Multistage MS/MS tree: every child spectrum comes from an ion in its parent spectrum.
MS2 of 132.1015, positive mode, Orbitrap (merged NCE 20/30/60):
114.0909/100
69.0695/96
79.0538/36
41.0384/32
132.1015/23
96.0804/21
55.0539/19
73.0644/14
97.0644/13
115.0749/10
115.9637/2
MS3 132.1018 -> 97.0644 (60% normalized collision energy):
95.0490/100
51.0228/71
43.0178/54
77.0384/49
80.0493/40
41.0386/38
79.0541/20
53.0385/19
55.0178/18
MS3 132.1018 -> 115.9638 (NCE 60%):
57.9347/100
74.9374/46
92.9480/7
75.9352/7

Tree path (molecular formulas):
C6H14NO2+ -(H5NO)-> C6H9O+
Adduct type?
[M+H]+
Predicted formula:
C6H13NO2
What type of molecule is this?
Lipids and lipid-like molecules > Fatty Acyls > Fatty acids and conjugates
What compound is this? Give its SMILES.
NCCCCCC(=O)O
Annotated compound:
6-aminohexanoic acid
